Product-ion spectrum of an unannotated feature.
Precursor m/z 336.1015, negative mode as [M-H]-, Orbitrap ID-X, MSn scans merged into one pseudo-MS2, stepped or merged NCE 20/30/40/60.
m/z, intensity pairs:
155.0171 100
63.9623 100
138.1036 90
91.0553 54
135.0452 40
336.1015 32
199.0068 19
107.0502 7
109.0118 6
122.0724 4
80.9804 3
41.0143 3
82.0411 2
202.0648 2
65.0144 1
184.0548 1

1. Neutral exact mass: 337.1096
2. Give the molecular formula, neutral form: C15H19N3O4S
3. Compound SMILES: Cc1ccc(S(=O)(=O)Nc2cc(C(C)(C)C)[nH]n2)cc1C(=O)O
